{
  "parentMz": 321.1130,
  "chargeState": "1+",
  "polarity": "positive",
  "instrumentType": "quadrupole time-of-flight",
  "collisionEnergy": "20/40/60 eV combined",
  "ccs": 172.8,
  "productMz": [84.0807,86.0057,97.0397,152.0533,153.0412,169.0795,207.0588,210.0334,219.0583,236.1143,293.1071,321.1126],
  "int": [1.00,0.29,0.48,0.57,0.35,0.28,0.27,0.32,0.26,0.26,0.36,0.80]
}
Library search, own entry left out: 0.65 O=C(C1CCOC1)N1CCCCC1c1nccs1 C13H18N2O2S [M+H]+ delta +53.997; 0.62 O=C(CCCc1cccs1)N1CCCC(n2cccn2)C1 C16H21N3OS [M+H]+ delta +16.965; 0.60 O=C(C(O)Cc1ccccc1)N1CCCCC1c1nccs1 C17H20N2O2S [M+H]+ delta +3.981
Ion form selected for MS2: [M+H]+
So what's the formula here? C13H16N6O2S
Major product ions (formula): 169.0795 C8H13N2S+, 153.0412 C5H5N4O2+, 152.0533 C8H10NS+, 86.0057 C3H4NS+, 84.0807 C5H10N+
What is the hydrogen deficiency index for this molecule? 9
Output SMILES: NC(=O)Cn1cc(C(=O)N2CCCCC2c2nccs2)nn1
What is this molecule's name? 2-{4-[2-(1,3-thiazol-2-yl)piperidine-1-carbonyl]-1H-1,2,3-triazol-1-yl}acetamide
